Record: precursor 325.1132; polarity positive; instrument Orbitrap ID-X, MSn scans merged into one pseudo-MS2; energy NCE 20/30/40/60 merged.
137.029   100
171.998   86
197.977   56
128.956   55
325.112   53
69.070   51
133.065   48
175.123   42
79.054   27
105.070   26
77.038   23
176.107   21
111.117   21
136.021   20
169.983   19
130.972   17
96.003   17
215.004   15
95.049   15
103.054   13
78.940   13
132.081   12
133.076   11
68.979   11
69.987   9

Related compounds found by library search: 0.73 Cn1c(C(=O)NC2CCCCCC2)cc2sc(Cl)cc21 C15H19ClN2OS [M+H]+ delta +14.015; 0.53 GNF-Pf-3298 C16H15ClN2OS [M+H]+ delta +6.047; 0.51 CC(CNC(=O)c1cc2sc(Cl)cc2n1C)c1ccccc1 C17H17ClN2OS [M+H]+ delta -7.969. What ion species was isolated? [M+H]+. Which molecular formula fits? C16H21ClN2OS. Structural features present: amide, thiophene, aryl chloride. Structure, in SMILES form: CC1CCCC(NC(=O)c2cc3sc(Cl)cc3n2C)C1C.
